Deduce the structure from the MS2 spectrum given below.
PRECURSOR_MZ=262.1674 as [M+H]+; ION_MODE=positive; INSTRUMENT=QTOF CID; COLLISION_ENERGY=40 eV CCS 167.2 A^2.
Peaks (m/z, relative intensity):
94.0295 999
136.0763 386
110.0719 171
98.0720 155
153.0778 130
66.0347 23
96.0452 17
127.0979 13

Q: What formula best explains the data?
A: C13H19N5O
Q: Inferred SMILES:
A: Cc1nnc(CNC(=O)c2cccn2C(C)C)n1C
